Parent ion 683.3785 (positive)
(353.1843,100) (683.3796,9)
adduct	[2M+Na]+
neutral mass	330.1943
formula	C19H26N2O3
precursor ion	C38H52N4NaO6+
instrument	Bruker timsTOF Pro 2
collision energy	20 eV
ccs	255.5
